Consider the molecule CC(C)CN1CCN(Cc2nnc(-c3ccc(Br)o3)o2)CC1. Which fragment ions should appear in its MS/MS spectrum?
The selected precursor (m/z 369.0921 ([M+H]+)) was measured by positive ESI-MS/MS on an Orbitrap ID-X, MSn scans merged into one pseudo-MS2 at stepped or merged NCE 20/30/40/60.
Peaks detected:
# BIG PEAKS
70.0649 [C4H8N+], 155.1542 [C9H19N2+]
# MID-SIZE PEAKS
42.0338 [C2H4N+], 56.0494 [C3H6N+], 98.0837 [C5H10N2+], 112.1119 [C7H14N+], 369.0914 [C15H22BrN4O2+]
# SMALL PEAKS
57.0698 [C4H9+]
